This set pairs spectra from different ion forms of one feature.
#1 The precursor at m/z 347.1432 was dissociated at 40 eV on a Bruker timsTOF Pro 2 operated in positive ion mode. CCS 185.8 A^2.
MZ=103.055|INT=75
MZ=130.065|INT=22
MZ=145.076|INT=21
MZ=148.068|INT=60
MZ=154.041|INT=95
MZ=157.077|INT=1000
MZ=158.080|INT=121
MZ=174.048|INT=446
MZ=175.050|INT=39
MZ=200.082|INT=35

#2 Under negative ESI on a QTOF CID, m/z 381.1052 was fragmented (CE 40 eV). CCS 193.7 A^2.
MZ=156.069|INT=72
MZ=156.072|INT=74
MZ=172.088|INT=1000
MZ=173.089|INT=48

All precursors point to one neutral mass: 346.1359 from 347.1432 as [M+H]+; 346.1358 from 381.1052 as [M+Cl]-.
Formula	C16H16F2N6O
Fragments	from the [M+H]+ precursor, 200.082 C11H10N3O+, 174.048 C6H6F2N3O+, 157.077 C10H9N2+, 154.041 C6H5FN3O+, 148.068 C5H8F2N3+
Name	3-[1-(2,2-difluoroethyl)-1H-pyrazol-3-yl]-1-[(5-phenyl-1H-imidazol-2-yl)methyl]urea
Smiles	O=C(NCc1ncc(-c2ccccc2)[nH]1)Nc1ccn(CC(F)F)n1
